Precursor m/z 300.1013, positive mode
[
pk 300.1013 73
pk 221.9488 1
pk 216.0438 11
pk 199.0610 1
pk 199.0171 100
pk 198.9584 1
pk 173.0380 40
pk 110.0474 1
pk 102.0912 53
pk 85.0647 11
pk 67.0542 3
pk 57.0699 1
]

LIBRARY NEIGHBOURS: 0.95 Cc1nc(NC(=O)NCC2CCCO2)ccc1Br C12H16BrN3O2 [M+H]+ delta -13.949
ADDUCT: [M+H]+
CANDIDATE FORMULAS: C12H17N3O4S (+0.2 ppm), C10H11F2N7O2 (-0.7 ppm), C12H23ClFNS2 (-1.4 ppm), C20H13NO2 (-2.0 ppm); 19 CHNOPSFCl formulas within 5 ppm
FORMULA: C12H17N3O4S
FRAGMENTS: 216.0438 C7H10N3O3S+, 199.0171 C7H7N2O3S+, 173.0380 C6H9N2O2S+, 102.0912 C5H12NO+, 85.0647 C5H9O+
SMILES: CS(=O)(=O)c1ccc(NC(=O)NC2CCOCC2)cn1
INSTRUMENT: Orbitrap ID-X
COLLISION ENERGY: NCE 20%
